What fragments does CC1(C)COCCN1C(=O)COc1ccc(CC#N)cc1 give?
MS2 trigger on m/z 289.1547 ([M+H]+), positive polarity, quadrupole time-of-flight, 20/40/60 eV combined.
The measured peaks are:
85.053[26] (C4H7NO+)
89.040[8] (C7H5+)
91.055[5] (C7H7+)
116.050[19] (C8H6N+)
146.061[20] (C9H8NO+)
190.087[3] (C11H12NO2+)
217.098[100] (C12H13N2O2+)
289.155[19] (C16H21N2O3+)
CCS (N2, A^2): 177.7
